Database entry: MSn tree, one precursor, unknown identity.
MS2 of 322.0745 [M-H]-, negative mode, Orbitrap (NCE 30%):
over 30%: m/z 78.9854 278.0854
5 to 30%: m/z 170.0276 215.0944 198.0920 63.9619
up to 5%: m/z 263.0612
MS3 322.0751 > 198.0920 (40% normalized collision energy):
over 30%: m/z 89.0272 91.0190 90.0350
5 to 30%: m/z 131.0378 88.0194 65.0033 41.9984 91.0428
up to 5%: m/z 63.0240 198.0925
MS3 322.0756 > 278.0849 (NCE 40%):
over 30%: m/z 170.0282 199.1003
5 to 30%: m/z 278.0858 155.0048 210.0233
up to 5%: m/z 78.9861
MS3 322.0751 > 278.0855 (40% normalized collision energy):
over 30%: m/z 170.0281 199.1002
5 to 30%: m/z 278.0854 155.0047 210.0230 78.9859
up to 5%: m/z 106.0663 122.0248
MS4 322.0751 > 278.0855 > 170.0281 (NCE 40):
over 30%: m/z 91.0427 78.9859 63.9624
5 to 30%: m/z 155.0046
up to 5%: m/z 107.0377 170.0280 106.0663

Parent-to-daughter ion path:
C15H16NO5S- -(C2H4O4S)-> C13H12NO-
C15H16NO5S- -(CO2)-> C14H16NO3S- -(C7H8O)-> C7H8NO2S-
1. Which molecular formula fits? C15H17NO5S
2. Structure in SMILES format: CS(=O)(=O)c1cc(NC(=O)CC2C=CCC2)cc(C(=O)O)c1
